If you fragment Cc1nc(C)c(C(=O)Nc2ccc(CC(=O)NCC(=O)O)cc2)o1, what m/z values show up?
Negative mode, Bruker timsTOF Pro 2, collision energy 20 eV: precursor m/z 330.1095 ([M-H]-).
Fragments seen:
74.0248:153[C2H4NO2-] 158.0247:20[C9H4NO2-] 255.0773:999[C14H11N2O3-] 330.1098:240[C16H16N3O5-]
